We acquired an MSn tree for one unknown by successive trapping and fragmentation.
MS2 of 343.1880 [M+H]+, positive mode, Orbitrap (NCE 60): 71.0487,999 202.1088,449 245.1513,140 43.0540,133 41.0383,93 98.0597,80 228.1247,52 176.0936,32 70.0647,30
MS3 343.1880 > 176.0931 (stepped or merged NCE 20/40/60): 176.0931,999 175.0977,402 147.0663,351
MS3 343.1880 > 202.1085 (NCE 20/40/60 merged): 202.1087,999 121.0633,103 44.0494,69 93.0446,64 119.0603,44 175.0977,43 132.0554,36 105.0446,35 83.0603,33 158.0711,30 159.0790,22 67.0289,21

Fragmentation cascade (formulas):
C17H23N6O2+ -(C9H13NO2)-> C8H10N5+
C17H23N6O2+ -(C7H11NO2)-> C10H12N5+
Write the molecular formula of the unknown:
C17H22N6O2
Molecular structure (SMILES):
Cc1cnn(-c2cc(N3CCN(C(=O)C4CCCO4)CC3)ncn2)c1
